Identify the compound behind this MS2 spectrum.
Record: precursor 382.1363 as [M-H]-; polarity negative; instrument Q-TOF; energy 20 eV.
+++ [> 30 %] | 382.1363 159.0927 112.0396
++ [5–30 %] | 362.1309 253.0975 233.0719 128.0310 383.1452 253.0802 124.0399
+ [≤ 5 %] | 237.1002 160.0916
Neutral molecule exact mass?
383.1445
Elemental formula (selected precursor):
C21H18F2N3O2-
Which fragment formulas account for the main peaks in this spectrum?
362.1309 C21H17FN3O2-; 253.0975 C15H13N2O2-; 253.0802 C12H11F2N2O2-; 237.1002 C15H13N2O-; 159.0927 C10H11N2-; 128.0310 C6H4F2N-; 124.0399 C6H6NO2-; 112.0396 C5H6NO2-
Formula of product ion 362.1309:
C21H17FN3O2-
What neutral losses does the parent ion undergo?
FH (hydrogen fluoride) to 362.1309
What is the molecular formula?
C21H19F2N3O2
Q: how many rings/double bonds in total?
13
Present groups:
amide, lactam, benzene ring, indole, aryl fluoride
Structure, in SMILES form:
CN(Cc1cc2ccccc2[nH]1)C(=O)C1CC(=O)N(c2c(F)cccc2F)C1
